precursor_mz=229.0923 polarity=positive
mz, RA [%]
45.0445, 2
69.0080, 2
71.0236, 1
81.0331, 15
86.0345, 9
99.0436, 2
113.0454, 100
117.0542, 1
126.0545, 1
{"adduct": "[M+H]+", "formula": "C8H12N4O4", "precursor_ion": "C8H13N4O4+", "fragments": "113.0454 C3H5N4O+, 81.0331 C5H5O+", "groups": "alcohol", "smiles": "Nc1ncn(C2CC(O)C(CO)O2)c(=O)n1", "name": "Decitabine", "instrument": "Orbitrap ID-X", "collision_energy": "NCE 30"}
